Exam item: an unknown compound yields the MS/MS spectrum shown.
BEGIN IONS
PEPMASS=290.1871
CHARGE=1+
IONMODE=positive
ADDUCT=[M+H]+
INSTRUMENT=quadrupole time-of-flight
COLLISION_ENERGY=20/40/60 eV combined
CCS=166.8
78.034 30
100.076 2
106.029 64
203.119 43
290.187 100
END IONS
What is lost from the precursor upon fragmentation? C4H9NO (morpholine) to 203.119. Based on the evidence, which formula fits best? C16H23N3O2. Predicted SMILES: O=C(c1cccnc1)N1CCC(CN2CCOCC2)CC1. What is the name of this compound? 4-{[1-(pyridine-3-carbonyl)piperidin-4-yl]methyl}morpholine.
